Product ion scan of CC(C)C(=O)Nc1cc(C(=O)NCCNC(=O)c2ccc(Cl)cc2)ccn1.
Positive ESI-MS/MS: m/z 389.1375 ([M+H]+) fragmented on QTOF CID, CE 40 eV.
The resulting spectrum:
111.000 12 C6H4Cl+
121.041 4
138.995 100 C7H4ClO+
163.099 5
164.083 9 C8H10N3O+
181.053 4 C9H10ClN2+
182.038 14 C9H9ClNO+
191.082 8 C10H11N2O2+
216.022 2
216.115 3
234.124 3 C12H16N3O2+
319.096 5 C15H16ClN4O2+
CCS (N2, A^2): 200.9
